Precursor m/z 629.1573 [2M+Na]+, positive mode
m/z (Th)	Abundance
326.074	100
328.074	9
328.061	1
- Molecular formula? C15H14FN3OS
- Instrument: Bruker timsTOF Pro 2
- Energy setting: 40 eV
- Collision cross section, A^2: 227.4
